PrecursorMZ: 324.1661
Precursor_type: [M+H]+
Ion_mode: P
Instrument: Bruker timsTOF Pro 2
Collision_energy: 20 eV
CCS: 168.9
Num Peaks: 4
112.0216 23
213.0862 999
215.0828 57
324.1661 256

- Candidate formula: C15H22FN5S
- Deduced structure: Cc1nc(CN2CC(F)CC2CN(C)Cc2cc[nH]n2)cs1
